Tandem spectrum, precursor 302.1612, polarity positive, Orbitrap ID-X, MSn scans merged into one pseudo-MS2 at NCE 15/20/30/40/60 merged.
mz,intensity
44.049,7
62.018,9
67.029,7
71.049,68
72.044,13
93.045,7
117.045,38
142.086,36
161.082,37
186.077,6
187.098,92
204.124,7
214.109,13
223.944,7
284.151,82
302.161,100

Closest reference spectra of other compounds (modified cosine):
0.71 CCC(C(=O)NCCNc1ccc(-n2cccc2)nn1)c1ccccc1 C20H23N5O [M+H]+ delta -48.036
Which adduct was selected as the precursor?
[M+H]+
Give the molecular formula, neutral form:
C15H19N5O2
Losses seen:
H2O (water) to 284.151
Can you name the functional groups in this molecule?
amide; pyrimidine
Q: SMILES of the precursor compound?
C1COC(C(=O)NCCNc2cc(-n3cccc3)ncn2)C1
